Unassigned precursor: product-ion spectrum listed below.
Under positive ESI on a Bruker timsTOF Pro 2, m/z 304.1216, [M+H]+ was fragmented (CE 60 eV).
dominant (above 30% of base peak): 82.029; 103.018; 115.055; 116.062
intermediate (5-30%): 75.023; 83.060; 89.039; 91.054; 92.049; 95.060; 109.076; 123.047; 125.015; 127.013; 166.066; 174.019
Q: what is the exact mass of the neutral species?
303.1138
Proposed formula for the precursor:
C16H19ClN3O+
Main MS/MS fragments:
125.015 C7H6Cl+; 116.062 C9H8+; 115.055 C9H7+; 83.060 C4H7N2+; 82.029 C4H4NO+
m/z 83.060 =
C4H7N2+
Name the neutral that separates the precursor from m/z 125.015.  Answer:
C9H13N3O
Substructure-indicative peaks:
125.015 = chlorobenzyl; 91.054 = benzyl/tropylium
Elemental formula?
C16H18ClN3O
How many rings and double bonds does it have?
9
Detected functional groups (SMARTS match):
amide; benzene ring; pyrazole; aryl chloride
Proposed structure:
CCc1nn(C)cc1C(=O)NC1CC1c1ccc(Cl)cc1
